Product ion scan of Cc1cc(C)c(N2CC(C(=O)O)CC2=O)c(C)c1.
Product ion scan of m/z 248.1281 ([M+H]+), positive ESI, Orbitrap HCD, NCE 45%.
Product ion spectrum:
91.054 -> I=5
119.085 -> I=32
134.096 -> I=3
135.104 -> I=7
148.112 -> I=100
160.076 -> I=3
202.123 -> I=2
248.128 -> I=2
